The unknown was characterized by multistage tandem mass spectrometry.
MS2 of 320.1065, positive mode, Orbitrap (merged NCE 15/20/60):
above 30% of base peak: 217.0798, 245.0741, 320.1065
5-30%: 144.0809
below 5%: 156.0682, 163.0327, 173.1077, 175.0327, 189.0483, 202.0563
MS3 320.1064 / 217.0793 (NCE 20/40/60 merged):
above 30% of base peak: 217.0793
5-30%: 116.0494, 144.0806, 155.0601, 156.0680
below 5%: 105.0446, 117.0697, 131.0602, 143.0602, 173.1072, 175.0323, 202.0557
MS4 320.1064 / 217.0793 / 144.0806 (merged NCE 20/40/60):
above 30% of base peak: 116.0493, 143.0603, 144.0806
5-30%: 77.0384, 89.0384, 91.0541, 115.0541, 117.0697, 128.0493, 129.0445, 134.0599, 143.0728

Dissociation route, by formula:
C15H18N3O3S+, minus C3H5NO3 gives C12H13N2S+, minus C2H3NS gives C10H10N+
adduct: [M+H]+
formula: C15H17N3O3S
smiles: N#Cc1cc2c(nc1SCC(=O)NCC(=O)O)CCCCC2
